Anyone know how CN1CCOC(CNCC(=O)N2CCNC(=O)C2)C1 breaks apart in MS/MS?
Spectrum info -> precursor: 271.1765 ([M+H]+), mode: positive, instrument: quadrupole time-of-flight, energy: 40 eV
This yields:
m/z (Th):
100.0763,114.0899,72.0813,88.0749,112.0761,129.1039,125.0713,85.0735
Height:
100,10,7,5,4,4,3,3
